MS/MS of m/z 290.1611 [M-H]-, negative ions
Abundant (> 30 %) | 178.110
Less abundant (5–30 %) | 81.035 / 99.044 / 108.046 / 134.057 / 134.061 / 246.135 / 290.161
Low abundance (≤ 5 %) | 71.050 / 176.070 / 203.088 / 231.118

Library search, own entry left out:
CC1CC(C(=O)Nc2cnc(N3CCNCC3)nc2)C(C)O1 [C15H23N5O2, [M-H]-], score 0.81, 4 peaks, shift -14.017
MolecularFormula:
C14H21N5O2
Write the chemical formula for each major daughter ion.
246.135 C12H16N5O-, 178.110 C8H12N5-, 108.046 C6H6NO-, 99.044 C5H7O2-, 81.035 C5H5O-
Molecular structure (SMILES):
CC1CC(C(=O)Nc2cnc(N3CCNCC3)nc2)CO1
Title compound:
5-methyl-N-[2-(piperazin-1-yl)pyrimidin-5-yl]oxolane-3-carboxamide
Instrument:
Bruker timsTOF Pro 2
CE:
40 eV
CCS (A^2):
179.1
